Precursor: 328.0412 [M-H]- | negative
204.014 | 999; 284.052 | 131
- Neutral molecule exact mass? 329.0482
- Formula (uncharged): C12H12FN3O5S
- What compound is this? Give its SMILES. COc1ccc(S(=O)(=O)Nc2cc(C(=O)O)n(C)n2)cc1F
- MS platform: Bruker timsTOF Pro 2
- Collision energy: 20 eV
- Collision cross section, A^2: 166.3
